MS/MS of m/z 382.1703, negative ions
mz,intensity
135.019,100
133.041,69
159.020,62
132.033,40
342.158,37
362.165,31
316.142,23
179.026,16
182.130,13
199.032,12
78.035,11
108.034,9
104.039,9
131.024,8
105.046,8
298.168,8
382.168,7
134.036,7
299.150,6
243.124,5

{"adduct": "[M-H]-", "formula": "C17H23F2N5O3", "groups": "urea; pyridine; piperidine", "smiles": "c1ccc(NC(=O)N2CCC(N3CCCNC3=O)CC2)c(OCC(F)F)n1", "instrument": "Bruker timsTOF Pro 2", "collision_energy": "40 eV", "ccs": "192.8"}
